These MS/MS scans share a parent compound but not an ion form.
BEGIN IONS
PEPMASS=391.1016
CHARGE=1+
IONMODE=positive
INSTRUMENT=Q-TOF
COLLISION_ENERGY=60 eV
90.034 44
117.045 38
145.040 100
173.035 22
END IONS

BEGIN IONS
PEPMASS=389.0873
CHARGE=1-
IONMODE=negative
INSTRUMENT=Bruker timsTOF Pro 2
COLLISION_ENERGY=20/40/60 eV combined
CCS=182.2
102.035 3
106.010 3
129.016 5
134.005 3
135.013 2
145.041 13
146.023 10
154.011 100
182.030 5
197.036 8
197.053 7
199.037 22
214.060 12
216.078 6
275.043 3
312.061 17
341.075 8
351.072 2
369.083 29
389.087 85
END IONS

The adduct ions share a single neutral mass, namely 390.0943 from 391.1016 as [M+H]+; 390.0946 from 389.0873 as [M-H]-.
1. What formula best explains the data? C18H13F3N4O3
2. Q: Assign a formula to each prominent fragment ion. from the [M-H]- precursor, 369.083 C18H11F2N4O3-; 197.053 C9H7F2N2O-; 197.036 C11H5N2O2-; 154.011 C7H2F2NO-; 146.023 C6H3F3N-
3. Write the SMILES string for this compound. CN(CC(=O)Nc1ccc(F)c(F)c1F)C(=O)c1n[nH]c(=O)c2ccccc12
